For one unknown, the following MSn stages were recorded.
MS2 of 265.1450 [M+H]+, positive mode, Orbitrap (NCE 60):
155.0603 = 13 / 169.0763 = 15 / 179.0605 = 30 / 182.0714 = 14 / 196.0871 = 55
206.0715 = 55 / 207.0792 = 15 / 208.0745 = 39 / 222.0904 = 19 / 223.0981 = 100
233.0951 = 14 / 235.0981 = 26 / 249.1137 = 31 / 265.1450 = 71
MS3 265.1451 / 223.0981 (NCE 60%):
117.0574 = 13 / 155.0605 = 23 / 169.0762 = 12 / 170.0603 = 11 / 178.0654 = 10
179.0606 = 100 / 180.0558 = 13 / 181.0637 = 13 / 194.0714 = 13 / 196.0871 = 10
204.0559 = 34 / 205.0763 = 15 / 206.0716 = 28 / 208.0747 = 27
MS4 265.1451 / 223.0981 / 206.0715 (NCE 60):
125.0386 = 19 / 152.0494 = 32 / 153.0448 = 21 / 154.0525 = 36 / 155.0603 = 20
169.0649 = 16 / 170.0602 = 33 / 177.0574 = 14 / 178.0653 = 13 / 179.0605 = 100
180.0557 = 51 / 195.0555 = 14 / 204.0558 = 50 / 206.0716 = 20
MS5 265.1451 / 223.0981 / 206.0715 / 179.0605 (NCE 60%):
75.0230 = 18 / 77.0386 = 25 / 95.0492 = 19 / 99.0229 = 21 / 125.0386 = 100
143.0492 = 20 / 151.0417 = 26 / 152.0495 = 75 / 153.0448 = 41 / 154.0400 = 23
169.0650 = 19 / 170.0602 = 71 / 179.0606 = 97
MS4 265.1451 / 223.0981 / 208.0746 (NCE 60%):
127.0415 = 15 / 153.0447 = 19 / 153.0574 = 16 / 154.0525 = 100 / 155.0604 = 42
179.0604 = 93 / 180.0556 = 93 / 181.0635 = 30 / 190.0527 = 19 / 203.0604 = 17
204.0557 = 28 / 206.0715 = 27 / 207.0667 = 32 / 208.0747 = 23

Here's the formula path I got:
C16H17N4+, minus C3H6 gives C13H11N4+, minus H3N gives C13H8N3+, minus CHN gives C12H7N2+
C16H17N4+, minus C3H6 gives C13H11N4+, minus CH3 gives C12H8N4+
Predicted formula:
C16H16N4
Assigned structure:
CC1CCc2nc(N)c(C#N)c(-c3cccnc3)c2C1
